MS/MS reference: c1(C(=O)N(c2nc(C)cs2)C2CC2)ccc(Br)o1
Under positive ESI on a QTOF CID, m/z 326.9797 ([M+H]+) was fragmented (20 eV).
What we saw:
strong (>30%): 172.9238 [C5H2BrO2+] 326.9803 [C12H12BrN2O2S+]
medium (5-30%): 181.0439 [C8H9N2OS+] 211.9712 [C8H7BrNO+] 247.0543 [C12H11N2O2S+]
weak (<5%): 141.0119 [C5H5N2OS+]
